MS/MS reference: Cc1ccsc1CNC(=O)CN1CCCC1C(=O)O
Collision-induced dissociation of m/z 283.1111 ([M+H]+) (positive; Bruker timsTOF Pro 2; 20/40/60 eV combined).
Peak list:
  m/z (Th)  rel. int.
---------------------
  111.0269        100
  128.0711         14
  237.1060          7
  100.0761          6
   77.0393          4
  283.1120          2
Ion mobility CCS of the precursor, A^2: 168.4
